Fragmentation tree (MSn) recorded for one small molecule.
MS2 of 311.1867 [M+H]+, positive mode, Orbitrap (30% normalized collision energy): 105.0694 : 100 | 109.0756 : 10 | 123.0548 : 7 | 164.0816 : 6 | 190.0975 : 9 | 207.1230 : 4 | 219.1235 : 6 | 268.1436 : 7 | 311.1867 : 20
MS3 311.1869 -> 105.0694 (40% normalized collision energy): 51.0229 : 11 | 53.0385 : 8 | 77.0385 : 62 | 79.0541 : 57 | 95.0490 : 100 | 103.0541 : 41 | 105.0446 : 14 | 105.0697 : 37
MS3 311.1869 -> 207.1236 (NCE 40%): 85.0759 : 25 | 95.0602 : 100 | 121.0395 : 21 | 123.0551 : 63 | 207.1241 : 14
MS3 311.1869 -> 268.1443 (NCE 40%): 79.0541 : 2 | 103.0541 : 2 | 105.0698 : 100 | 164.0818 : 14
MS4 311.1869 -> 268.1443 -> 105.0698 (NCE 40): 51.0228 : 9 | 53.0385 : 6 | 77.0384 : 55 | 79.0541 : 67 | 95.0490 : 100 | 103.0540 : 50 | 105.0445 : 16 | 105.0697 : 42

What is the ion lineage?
C18H23N4O+ -(C10H14N4O)-> C8H9+
C18H23N4O+ -(C8H8)-> C10H15N4O+
C18H23N4O+ -(C2H5N)-> C16H18N3O+ -(C8H9N3O)-> C8H9+
formula: C18H22N4O
smiles: Cc1nnccc1C(=O)N1CCN(CCc2ccccc2)CC1
